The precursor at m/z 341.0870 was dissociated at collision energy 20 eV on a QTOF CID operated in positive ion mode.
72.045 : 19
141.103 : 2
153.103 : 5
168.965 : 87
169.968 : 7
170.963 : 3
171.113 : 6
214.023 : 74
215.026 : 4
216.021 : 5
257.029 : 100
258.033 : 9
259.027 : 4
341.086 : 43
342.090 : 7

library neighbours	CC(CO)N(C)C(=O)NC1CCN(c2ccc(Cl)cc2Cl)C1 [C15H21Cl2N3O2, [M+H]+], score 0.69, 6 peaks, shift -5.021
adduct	[M+H]+
formula	C15H21BrN2O2
fragments	257.029 C10H14BrN2O+, 214.023 C9H13BrN+, 171.113 C8H15N2O2+, 168.965 C7H6Br+, 153.103 C8H13N2O+, 72.045 C3H6NO+
smiles	CN(C)C(=O)N(Cc1cccc(Br)c1)C1CCOCC1
name	1-[(3-bromophenyl)methyl]-3,3-dimethyl-1-(oxan-4-yl)urea
